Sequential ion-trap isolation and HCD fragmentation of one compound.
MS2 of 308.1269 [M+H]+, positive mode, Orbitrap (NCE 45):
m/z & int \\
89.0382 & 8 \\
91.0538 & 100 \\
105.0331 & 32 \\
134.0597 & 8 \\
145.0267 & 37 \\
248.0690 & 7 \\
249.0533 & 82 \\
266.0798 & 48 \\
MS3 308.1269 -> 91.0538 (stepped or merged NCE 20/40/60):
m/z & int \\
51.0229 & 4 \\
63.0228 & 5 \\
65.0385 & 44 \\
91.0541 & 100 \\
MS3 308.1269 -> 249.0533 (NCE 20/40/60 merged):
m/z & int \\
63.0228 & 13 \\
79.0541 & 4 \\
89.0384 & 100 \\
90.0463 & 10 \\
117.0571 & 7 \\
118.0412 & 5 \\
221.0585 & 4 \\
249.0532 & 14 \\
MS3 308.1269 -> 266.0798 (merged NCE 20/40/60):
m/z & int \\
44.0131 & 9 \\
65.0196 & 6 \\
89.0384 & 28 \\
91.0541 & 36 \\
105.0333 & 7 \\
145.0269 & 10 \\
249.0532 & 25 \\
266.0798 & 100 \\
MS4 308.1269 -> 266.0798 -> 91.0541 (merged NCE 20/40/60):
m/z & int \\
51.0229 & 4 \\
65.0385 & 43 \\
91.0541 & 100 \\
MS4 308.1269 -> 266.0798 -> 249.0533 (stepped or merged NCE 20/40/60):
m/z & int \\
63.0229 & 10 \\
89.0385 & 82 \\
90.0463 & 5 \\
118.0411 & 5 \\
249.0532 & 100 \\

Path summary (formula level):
C14H18F4NO2+ -(C7H11F4NO2)-> C7H7+
C14H18F4NO2+ -(C3H9N)-> C11H9F4O2+
C14H18F4NO2+ -(C3H6)-> C11H12F4NO2+ -(C4H5F4NO2)-> C7H7+
C14H18F4NO2+ -(C3H6)-> C11H12F4NO2+ -(H3N)-> C11H9F4O2+
Formula	C14H17F4NO2
Smiles	c1cc(COCC(F)(F)C(F)F)ccc1C(=O)NC(C)C
